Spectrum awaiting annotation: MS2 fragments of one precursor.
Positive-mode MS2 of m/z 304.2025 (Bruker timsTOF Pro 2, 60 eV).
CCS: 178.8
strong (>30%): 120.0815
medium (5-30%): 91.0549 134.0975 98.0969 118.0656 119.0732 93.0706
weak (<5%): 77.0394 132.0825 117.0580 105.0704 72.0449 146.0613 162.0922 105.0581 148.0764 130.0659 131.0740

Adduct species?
[M+H]+
Anyone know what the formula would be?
C17H25N3O2
Deduced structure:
Cc1cccc(N(CCC(N)=O)CC(=O)NC2CCCC2)c1
Compound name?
3-{[(cyclopentylcarbamoyl)methyl](3-methylphenyl)amino}propanamide
